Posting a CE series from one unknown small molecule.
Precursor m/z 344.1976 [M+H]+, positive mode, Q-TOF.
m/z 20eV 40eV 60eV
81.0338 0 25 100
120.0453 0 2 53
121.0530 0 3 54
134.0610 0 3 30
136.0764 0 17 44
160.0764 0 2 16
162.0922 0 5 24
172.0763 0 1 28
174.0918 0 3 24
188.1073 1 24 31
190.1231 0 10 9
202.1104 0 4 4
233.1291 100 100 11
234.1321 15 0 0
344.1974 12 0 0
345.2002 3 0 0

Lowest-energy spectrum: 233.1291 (C13H17N2O2+) on top. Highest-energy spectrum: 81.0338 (C5H5O+) on top.
- Annotated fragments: 233.1291 C13H17N2O2+; 190.1231 C12H16NO+; 188.1073 C12H14NO+; 174.0918 C11H12NO+; 172.0763 C11H10NO+; 162.0922 C10H12NO+; 160.0764 C10H10NO+; 136.0764 C8H10NO+
- Proposed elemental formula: C19H25N3O3
- Please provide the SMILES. COc1ccccc1N1CCC(CNC(=O)N(C)Cc2ccco2)C1
